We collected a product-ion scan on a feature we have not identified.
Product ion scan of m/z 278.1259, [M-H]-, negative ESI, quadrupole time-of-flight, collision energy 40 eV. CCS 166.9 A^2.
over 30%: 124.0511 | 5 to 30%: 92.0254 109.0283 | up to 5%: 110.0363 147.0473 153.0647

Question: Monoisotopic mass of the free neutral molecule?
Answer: 279.1331
Question: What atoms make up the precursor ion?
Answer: C12H16N5O3-
Question: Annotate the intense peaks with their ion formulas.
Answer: 124.0511 C5H6N3O-; 109.0283 C6H5O2-; 92.0254 C4H2N3-
Question: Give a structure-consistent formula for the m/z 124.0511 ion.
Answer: C5H6N3O-
Question: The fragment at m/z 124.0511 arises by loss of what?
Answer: C7H10N2O2
Question: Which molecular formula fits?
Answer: C12H17N5O3
Question: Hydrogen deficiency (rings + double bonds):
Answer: 7
Question: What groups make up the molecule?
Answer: lactam, methoxy, urea, pyrimidine
Question: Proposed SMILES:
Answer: COc1nccc(NC(=O)NC2CCCCNC2=O)n1
Question: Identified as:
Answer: 3-(2-methoxypyrimidin-4-yl)-1-(2-oxoazepan-3-yl)urea
